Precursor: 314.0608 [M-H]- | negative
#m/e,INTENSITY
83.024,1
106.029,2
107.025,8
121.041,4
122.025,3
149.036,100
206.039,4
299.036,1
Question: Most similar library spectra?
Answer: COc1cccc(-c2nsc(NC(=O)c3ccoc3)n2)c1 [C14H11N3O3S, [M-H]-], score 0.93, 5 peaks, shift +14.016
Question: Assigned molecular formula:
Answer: C15H13N3O3S
Question: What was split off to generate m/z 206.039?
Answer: C6H4O2
Question: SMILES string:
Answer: COc1ccc(-c2nsc(NC(=O)c3ccoc3C)n2)cc1
Question: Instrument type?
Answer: Bruker timsTOF Pro 2
Question: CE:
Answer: 40 eV
Question: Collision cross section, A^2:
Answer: 176.6
